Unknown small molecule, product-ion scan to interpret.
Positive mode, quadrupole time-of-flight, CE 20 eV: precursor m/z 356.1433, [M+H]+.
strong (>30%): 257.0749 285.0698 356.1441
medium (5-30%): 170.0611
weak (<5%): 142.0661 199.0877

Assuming [M+H]+, what neutral mass results? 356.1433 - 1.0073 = 355.1360 Da.
Accurate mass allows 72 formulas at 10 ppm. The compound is C19H21N3O2S (+1.6 ppm, 11 rings plus double bonds).
Fragment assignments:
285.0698 C15H13N2O2S+, loss of pyrrolidine (C4H9N)
257.0749 C14H13N2OS+, loss of C5H9NO
170.0611 C11H8NO+, loss of C8H14N2OS
142.0661 C10H8N+, loss of C9H14N2O2S
Interpreted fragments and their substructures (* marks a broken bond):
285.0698 *C(=O)C1CSCN1C(=O)c1cc(C)c2ccccc2n1
257.0749 *C1CSCN1C(=O)c1cc(C)c2ccccc2n1
170.0611 *C(=O)c1cc(C)c2ccccc2n1
142.0661 *c1cc(C)c2ccccc2n1
The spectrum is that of 4-methyl-2-[4-(pyrrolidine-1-carbonyl)-1,3-thiazolidine-3-carbonyl]quinoline, C19H21N3O2S, SMILES Cc1cc(C(=O)N2CSCC2C(=O)N2CCCC2)nc2ccccc12.
